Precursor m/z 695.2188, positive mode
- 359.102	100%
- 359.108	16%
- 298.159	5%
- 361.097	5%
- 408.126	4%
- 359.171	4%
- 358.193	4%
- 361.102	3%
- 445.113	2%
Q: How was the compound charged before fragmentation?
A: [2M+Na]+
Q: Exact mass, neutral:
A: 336.1144
Q: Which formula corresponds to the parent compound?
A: C16H20N2O4S
Q: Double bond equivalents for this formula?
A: 8
Q: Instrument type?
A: Bruker timsTOF Pro 2
Q: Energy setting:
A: 40 eV
Q: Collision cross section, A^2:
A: 261.6
